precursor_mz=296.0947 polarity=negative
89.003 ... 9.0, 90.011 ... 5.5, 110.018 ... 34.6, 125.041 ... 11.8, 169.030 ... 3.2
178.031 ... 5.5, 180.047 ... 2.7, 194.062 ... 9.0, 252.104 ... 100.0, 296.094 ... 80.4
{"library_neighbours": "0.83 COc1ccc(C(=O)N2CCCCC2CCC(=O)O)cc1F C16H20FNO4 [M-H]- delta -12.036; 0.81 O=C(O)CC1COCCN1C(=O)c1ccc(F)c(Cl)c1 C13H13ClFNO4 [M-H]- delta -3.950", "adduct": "[M-H]-", "neutral_mass": "297.1013", "candidate_formulas": "C11H17F2NO6 (-1.4 ppm), C9H20ClN5O2S (-2.2 ppm), C14H16FNO5 (+2.4 ppm), C11H16N5O3P (+9.8 ppm); 32 CHNOPSFCl formulas within 10 ppm", "formula": "C14H16FNO5", "fragments": "252.104 C13H15FNO3-, 125.041 C7H6FO-, 110.018 C6H3FO-", "rdbe": "7", "smiles": "COc1cc(C(=O)N2CCOCC2CC(=O)O)ccc1F", "instrument": "Bruker timsTOF Pro 2", "collision_energy": "stepped 20/40/60 eV", "ccs": "165.0"}
